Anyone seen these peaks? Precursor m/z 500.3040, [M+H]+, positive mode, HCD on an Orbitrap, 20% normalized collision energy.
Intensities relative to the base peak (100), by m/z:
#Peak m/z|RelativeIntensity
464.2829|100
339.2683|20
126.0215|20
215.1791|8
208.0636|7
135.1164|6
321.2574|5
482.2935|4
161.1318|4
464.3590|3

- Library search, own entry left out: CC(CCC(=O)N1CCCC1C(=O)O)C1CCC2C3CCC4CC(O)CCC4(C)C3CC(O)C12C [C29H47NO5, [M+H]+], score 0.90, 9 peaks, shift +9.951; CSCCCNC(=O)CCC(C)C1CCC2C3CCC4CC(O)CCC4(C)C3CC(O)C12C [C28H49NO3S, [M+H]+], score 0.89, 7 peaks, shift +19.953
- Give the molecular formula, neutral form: C26H45NO6S
- Compound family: Steroids and steroid derivatives / Bile acids, alcohols and derivatives
- Suggested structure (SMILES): CC(CCC(=O)NCCS(=O)(=O)O)C1CCC2C3CCC4CC(O)CCC4(C)C3CC(O)C12C
- Title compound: Taurodeoxycholic acid
- Has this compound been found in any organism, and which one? Homo sapiens
